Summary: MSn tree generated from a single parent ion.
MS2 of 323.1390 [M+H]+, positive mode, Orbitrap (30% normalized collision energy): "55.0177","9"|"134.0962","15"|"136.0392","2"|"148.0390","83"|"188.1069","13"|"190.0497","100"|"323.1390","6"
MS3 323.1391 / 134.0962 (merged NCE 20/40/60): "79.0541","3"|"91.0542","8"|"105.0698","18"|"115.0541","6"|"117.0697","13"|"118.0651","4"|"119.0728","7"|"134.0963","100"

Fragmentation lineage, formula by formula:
C19H19N2O3+, minus C10H7NO3 gives C9H12N+
formula	C19H18N2O3
smiles	O=C(CCn1c(=O)oc2ccccc21)N1CCc2ccccc2C1
name	3-(3-(3,4-dihydroisoquinolin-2(1H)-yl)-3-oxopropyl)benzo[d]oxazol-2(3H)-one
